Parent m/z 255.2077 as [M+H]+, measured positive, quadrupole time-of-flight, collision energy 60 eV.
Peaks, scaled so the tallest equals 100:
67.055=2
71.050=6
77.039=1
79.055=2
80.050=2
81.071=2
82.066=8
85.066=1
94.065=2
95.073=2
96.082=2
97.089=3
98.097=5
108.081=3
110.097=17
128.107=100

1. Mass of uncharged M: 254.1994
2. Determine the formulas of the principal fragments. 128.107 C7H14NO+; 110.097 C7H12N+; 98.097 C6H12N+; 82.066 C5H8N+; 71.050 C4H7O+
3. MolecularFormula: C14H26N2O2
4. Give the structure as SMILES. CC(C(=O)NC1CCCCC1)N1CCC(CO)C1
